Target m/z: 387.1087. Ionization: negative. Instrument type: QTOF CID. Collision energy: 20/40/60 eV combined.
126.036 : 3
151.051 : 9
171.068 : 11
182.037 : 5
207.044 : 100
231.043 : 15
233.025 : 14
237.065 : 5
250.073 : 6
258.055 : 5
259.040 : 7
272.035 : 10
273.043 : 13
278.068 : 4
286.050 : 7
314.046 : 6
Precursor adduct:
[M-H]-
Give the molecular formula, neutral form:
C16H17ClN8O2
Write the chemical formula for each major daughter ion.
233.025 C10H6ClN4O-; 207.044 C9H8ClN4-; 171.068 C9H7N4-
Contained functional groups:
amide; benzene ring; aryl chloride
Putative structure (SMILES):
Cc1nc(-c2ccc(NC(=O)c3cn(CC(=O)N(C)C)nn3)cc2Cl)n[nH]1
